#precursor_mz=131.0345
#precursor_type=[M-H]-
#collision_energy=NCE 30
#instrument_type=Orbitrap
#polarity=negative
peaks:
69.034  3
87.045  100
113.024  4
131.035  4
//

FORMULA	C5H8O4
FRAGMENTS	113.024 C5H5O3-; 87.045 C4H7O2-
NEUTRAL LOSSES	H2O (water) to 113.024, CO2 (carbon dioxide) to 87.045
CLASS	Fatty acids and conjugates
SMILES	CC(CC(=O)O)C(=O)O
NAME	2-Methylsuccinic acid
REPORTED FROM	Aloe africana
